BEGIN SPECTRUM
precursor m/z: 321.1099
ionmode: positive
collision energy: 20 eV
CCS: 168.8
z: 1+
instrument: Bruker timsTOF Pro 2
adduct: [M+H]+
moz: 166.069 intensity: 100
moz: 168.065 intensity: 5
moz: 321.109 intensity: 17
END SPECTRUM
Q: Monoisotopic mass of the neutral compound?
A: 320.1017
Q: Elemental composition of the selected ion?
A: C16H21N2OS2+
Q: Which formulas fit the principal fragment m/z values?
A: 166.069 C9H12NS+
Q: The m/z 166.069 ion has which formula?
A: C9H12NS+
Q: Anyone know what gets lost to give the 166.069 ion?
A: C7H9NOS
Q: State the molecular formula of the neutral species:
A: C16H20N2OS2
Q: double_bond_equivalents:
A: 8
Q: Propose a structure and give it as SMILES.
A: Cc1csc(C2(NC(=O)CCc3ccsc3)CCCC2)n1
